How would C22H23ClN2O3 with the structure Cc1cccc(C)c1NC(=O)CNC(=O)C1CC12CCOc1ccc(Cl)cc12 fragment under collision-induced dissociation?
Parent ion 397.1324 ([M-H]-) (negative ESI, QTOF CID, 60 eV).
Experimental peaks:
{"data": [[120.082, 1000], [130.066, 299], [143.074, 150], [157.075, 32], [159.093, 683], [177.103, 392], [191.029, 97], [193.042, 159]]}
Collision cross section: 201.5
